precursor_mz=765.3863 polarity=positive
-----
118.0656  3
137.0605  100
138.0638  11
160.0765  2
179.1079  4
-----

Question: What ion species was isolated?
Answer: [2M+H]+
Question: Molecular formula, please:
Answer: C22H26N2O4
Question: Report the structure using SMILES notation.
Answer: COc1cc(CNC(=O)C2Cc3ccccc3N2C(C)=O)ccc1OC(C)C
Question: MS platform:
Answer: Bruker timsTOF Pro 2
Question: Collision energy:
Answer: 60 eV
Question: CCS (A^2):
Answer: 270.1
